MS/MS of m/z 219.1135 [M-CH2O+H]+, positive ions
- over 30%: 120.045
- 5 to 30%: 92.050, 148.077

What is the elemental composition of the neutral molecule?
C13H16N2O3
Note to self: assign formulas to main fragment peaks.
148.077 C9H10NO+; 120.045 C7H6NO+; 92.050 C6H6N+
What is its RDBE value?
7
Please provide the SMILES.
CC1NC(=O)N(Cc2cccc(O)c2)C(=O)C1C
Instrument:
Bruker timsTOF Pro 2
CE:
40 eV
Collision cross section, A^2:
179.9
